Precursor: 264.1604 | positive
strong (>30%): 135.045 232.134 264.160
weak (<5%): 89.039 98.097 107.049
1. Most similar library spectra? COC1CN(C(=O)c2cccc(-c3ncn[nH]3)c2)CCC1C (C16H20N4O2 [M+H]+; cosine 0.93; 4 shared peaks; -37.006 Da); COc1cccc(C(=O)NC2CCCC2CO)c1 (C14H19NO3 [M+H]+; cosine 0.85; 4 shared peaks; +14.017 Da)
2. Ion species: [M+H]+
3. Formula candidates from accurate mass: C8H21N7OS (+1.1 ppm), C15H21NO3 (+3.7 ppm), C10H22ClN5O (+7.0 ppm), C12H25NO3S (-9.1 ppm), C8H18FN7O2 (+9.6 ppm); 9 CHNOPSFCl formulas within 10 ppm
4. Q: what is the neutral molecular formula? C15H21NO3
5. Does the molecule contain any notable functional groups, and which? amide, alcohol, methoxy, benzene ring
6. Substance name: [3-(4-methoxyazepane-1-carbonyl)phenyl]methanol
7. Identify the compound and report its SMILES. O=C(c1cccc(CO)c1)N1CCCC(OC)CC1
8. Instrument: Bruker timsTOF Pro 2
9. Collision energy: 20 eV
10. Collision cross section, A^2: 159.6
